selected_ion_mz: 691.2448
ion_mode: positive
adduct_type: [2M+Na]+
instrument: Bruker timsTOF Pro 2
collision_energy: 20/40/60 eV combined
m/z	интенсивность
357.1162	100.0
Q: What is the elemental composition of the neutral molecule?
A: C16H19FN4OS
Q: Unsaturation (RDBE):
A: 9
